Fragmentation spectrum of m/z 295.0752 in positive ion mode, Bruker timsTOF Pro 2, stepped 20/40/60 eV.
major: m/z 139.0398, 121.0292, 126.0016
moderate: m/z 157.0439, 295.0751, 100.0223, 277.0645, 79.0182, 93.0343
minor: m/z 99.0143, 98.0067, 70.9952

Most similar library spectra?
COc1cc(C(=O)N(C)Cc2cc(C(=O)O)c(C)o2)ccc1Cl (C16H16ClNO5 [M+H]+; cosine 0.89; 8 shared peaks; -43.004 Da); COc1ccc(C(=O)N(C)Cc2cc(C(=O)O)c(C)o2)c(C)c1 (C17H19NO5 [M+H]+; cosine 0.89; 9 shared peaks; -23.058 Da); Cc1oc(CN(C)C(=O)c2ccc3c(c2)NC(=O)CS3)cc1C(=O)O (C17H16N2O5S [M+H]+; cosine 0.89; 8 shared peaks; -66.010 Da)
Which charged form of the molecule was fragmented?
[M+H]+
Candidate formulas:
C11H8F2N6O2 (+0.8 ppm), C13H14N2O4S (+1.7 ppm), C14H15O5P (+7.5 ppm); 58 CHNOPSFCl formulas within 10 ppm
What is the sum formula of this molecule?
C13H14N2O4S
SMILES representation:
Cc1ncsc1C(=O)N(C)Cc1cc(C(=O)O)c(C)o1
